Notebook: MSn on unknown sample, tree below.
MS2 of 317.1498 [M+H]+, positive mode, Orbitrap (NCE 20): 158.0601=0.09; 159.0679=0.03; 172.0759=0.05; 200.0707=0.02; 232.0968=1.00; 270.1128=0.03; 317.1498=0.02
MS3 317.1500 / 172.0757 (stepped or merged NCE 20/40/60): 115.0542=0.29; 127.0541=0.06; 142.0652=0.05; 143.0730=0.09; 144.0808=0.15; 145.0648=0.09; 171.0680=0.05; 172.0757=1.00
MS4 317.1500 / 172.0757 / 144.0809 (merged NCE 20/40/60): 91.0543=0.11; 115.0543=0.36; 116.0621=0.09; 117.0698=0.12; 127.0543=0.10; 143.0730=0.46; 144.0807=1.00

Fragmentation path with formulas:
C17H21N2O4+, minus C6H11NO3 gives C11H10NO+, minus CO gives C10H10N+
1. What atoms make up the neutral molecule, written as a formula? C17H20N2O4
2. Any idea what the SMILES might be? COC(=O)COc1ccc(NC(=O)C(C)CN)c2ccccc12
